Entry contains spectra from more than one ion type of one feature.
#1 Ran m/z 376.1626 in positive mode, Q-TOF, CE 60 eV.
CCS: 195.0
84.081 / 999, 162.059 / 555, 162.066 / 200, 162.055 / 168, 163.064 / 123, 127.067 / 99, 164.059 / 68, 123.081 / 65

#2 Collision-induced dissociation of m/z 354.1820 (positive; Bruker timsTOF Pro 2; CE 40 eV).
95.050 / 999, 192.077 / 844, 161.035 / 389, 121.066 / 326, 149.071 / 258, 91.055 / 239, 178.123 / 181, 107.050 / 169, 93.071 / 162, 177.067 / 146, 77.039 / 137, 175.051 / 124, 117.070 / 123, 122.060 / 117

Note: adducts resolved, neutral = 353.1734 from 376.1626 as [M+Na]+; 353.1747 from 354.1820 as [M+H]+.
Question: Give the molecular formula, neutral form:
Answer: C20H23N3O3
Question: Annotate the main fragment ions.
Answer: from the [M+Na]+ precursor, 162.066 C8H8N3O+; 162.055 C9H8NO2+; 123.081 C8H11O+; 84.081 C5H10N+
Question: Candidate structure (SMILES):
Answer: Cc1cc(C(=O)N2CCCCCC2c2ccc(C)o2)c2c(C)noc2n1
